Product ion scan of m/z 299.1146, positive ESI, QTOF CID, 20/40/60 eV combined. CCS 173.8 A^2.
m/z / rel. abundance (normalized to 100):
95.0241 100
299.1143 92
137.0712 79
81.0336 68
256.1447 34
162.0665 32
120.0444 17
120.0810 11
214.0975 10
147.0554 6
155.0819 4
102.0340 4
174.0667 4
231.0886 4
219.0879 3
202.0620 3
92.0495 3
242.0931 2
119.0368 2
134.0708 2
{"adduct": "[M+H]+", "formula": "C15H14N4O3", "smiles": "O=C(COc1ccccc1-c1nnc[nH]1)NCc1ccco1"}
